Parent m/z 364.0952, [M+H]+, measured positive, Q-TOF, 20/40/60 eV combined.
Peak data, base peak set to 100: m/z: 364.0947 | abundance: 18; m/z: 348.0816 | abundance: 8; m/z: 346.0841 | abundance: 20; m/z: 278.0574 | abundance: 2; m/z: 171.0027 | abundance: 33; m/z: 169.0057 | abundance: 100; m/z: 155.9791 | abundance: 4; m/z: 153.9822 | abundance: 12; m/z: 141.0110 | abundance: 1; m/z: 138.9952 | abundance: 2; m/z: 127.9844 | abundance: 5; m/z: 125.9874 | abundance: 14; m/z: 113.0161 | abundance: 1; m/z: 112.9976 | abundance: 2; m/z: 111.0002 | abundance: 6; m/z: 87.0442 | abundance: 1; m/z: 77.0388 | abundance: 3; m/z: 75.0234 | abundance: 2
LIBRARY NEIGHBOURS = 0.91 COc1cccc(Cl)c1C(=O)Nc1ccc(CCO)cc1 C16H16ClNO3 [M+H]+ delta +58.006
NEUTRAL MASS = 363.0874
CANDIDATE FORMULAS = C18H18ClNO5 (+1.6 ppm), C15H23FNO2PS2 (-3.5 ppm), C12H23Cl2NO7 (+7.6 ppm); 108 CHNOPSFCl formulas within 10 ppm
FORMULA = C18H18ClNO5
RDBE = 10
GROUPS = carboxylic acid; amide; methoxy; benzene ring; aryl chloride
NAME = 4-[4-(2-chloro-6-methoxybenzamido)phenoxy]butanoic acid
SMILES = COc1cccc(Cl)c1C(=O)Nc1ccc(OCCCC(=O)O)cc1
